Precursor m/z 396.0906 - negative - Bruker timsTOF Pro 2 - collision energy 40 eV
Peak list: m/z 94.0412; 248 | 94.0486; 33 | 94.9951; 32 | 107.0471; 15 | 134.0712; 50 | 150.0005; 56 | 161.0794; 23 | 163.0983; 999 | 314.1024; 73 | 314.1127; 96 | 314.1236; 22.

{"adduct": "[M+HCOO]-", "formula": "C15H18ClN5OS", "smiles": "O=C(NCCc1ccc(Cl)s1)N1CCN(c2cnccn2)CC1"}
